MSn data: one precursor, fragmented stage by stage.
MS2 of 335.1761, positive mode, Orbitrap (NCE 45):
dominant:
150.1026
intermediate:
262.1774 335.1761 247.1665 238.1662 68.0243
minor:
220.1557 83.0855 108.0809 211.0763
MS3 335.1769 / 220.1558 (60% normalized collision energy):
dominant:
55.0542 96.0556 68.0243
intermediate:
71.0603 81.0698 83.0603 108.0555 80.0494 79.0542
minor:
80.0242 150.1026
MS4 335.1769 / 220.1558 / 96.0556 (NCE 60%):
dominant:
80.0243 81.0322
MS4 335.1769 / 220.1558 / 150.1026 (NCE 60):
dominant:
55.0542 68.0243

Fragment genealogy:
C14H23N8S+, minus C3H5N3S gives C11H18N5+
What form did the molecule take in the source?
[M+H]+
Molecular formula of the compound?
C14H22N8S
Assigned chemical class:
Triazines / Aminotriazines
Identify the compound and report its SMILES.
CSc1ncn(-c2nc(N(C)C)nc(N3CCCCCC3)n2)n1
Proper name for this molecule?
4-(AZEPAN-1-YL)-N,N-DIMETHYL-6-[3-(METHYLSULFANYL)-1H-1,2,4-TRIAZOL-1-YL]-1,3,5-TRIAZIN-2-AMINE
